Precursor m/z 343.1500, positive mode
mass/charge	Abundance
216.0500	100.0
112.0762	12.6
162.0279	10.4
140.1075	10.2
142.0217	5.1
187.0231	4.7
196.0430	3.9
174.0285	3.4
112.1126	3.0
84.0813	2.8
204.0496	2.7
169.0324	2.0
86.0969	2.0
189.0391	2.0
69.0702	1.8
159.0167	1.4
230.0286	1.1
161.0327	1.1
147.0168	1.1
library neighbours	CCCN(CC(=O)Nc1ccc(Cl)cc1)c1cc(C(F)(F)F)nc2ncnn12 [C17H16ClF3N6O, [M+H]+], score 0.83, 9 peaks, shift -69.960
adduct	[M+H]+
formula	C14H17F3N6O
groups	amide, piperidine, pyrimidine, trifluoromethyl
smiles	O=C(CCNc1cc(C(F)(F)F)nc2ncnn12)N1CCCCC1
name	1-(piperidin-1-yl)-3-{[5-(trifluoromethyl)-[1,2,4]triazolo[1,5-a]pyrimidin-7-yl]amino}propan-1-one
instrument	Bruker timsTOF Pro 2
collision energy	60 eV
ccs	181.3
